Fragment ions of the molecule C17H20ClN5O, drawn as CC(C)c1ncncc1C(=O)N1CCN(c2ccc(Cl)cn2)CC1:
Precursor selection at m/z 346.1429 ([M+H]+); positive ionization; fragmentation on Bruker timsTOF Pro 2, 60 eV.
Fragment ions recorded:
strong (>30%): 77.0392 94.0657 104.0501 121.0763 131.0608 149.0712
medium (5-30%): 119.0608 155.0372
CCS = 184.3
